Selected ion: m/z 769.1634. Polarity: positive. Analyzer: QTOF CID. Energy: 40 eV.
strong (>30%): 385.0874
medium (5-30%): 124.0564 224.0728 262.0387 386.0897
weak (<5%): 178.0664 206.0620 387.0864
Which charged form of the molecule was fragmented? [2M+H]+
From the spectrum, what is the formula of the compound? C16H17FN2O6S
Structure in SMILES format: O=C(O)C1CS(=O)(=O)CCN1C(=O)C1CC(=O)N(c2ccccc2F)C1
